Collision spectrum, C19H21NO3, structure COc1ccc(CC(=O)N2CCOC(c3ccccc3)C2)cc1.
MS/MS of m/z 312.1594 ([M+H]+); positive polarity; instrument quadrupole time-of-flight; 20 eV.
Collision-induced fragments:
121.065 33 C8H9O+
146.097 5 C10H12N+
164.107 100 C10H14NO+
193.086 11 C11H13O3+
294.150 4 C19H20NO2+
312.160 64 C19H22NO3+
CCS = 178.7
